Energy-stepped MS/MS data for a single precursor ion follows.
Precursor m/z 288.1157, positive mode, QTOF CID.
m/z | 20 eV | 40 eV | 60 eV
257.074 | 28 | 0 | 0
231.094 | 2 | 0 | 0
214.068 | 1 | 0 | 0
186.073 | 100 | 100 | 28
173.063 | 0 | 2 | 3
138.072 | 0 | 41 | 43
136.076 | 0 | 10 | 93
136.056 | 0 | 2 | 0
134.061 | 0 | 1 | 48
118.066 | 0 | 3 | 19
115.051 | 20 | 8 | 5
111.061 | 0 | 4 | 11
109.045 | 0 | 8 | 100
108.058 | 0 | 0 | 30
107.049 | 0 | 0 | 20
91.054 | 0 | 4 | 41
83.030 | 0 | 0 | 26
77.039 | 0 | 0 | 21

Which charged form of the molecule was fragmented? [M+H]+
What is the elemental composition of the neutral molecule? C12H15F2N3O3
Connectivity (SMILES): CNC(=O)NC(=O)CNc1cccc(OC(F)F)c1C
Name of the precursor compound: 1-(2-{[3-(difluoromethoxy)-2-methylphenyl]amino}acetyl)-3-methylurea
